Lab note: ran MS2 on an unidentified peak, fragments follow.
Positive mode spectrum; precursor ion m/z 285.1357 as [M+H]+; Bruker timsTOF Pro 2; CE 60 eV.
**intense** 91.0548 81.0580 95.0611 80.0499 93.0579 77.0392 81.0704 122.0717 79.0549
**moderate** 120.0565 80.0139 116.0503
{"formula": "C15H16N4O2", "smiles": "Cn1ccc(-c2noc(-c3noc4c3CCCCC4)n2)c1"}
